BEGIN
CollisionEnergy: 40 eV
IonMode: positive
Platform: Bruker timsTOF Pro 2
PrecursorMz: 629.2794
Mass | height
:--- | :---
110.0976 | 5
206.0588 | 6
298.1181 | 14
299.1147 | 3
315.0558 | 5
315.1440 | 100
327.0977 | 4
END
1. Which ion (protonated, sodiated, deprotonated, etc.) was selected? [2M+H]+
2. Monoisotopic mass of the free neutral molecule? 314.1354
3. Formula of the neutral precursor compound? C14H17F3N4O
4. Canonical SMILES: Cc1cc(C(F)(F)F)nc(C(=O)N2CC(N)C3(CCC3)C2)n1
